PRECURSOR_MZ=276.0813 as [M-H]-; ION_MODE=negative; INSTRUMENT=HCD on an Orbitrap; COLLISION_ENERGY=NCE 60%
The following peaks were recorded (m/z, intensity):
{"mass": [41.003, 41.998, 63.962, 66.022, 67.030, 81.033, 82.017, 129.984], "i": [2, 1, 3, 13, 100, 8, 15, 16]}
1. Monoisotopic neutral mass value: 277.0885
2. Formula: C13H15N3O2S
3. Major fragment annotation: 129.984 C3H2N2O2S-; 67.030 C3H3N2-; 66.022 C3H2N2-
4. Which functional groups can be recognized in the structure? sulfonamide, benzene ring, pyrazole
5. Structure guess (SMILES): O=S(=O)(NC1CCCc2ccccc21)c1cn[nH]c1
